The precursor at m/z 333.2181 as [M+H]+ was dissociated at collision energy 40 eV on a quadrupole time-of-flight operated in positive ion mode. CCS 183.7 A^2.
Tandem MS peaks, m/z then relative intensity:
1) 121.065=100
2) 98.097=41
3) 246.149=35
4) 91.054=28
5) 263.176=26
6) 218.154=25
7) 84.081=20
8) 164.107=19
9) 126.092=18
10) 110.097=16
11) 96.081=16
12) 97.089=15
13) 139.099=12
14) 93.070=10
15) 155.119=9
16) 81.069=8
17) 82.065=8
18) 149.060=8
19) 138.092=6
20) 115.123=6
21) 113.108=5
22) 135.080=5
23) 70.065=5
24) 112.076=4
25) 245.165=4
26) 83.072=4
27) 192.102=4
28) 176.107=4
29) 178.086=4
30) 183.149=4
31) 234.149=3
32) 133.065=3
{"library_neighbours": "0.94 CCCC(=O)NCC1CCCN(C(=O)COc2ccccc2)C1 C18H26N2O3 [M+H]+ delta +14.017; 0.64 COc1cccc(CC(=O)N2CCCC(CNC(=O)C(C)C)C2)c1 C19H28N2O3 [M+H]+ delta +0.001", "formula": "C19H28N2O3", "smiles": "CCCC(=O)NCC1CCCN(C(=O)COc2cccc(C)c2)C1"}
